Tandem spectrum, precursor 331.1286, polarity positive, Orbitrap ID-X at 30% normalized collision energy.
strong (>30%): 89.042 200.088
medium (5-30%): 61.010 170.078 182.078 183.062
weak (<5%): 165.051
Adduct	[M+H]+
Formula	C15H20F2N2O2S
Fragments	200.088 C10H12F2NO+, 182.078 C10H10F2N+, 89.042 C4H9S+
Smiles	C(C)(CSC)NC(=O)NC1CCOC1c1ccc(F)c(F)c1
